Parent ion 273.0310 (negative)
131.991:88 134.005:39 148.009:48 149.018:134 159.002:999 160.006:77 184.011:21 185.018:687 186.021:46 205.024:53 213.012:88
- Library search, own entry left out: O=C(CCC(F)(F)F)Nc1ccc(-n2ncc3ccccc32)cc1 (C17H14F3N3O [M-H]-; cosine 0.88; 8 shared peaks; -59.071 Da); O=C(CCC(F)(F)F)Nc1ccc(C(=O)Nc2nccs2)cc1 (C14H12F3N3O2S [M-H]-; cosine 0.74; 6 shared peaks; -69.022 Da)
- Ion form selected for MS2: [M-H]-
- What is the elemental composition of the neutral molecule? C11H9F3N2OS
- Annotate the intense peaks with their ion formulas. 185.018 C10H5N2S-, 159.002 C8H3N2S-, 149.018 C7H5N2S-
- Report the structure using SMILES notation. O=C(CCC(F)(F)F)Nc1ccc2sncc2c1
- Exam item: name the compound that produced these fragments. N-(1,2-benzothiazol-5-yl)-4,4,4-trifluorobutanamide
- MS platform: Bruker timsTOF Pro 2
- Energy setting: 40 eV
- Collision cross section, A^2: 177.6
